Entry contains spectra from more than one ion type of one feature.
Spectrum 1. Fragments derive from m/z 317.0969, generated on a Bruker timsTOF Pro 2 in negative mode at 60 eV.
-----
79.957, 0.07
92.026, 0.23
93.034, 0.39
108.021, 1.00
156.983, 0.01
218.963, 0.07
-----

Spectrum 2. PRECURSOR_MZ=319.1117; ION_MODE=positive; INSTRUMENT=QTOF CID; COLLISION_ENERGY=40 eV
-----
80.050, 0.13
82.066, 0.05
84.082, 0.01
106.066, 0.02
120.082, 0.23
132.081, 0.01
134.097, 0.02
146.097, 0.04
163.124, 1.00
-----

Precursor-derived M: 318.1042 from 317.0969 as [M-H]-; 318.1044 from 319.1117 as [M+H]+.
FORMULA	C16H18N2O3S
FRAGMENTS	from the [M-H]- precursor, 93.034 C6H5O-; 92.026 C6H4O-; 79.957 O3S-
SMILES	c1(O)ccccc1S(=O)(=O)N1CCC(c2ccncc2)CC1
